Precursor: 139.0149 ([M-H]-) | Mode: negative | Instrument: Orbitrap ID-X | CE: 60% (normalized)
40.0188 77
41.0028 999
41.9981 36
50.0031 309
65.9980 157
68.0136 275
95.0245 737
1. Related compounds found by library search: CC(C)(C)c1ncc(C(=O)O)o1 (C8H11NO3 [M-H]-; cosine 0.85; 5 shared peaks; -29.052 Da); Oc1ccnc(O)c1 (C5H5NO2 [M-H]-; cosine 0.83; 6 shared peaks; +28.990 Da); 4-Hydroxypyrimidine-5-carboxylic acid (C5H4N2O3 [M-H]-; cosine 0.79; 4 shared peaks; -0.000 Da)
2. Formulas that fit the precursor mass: C5H4N2O3 (-0.1 ppm), C3H6F2N2S (+1.4 ppm)
3. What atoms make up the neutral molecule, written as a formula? C5H4N2O3
4. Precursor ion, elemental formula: C5H3N2O3-
5. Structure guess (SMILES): O=C(O)c1c[nH]ncc1=O
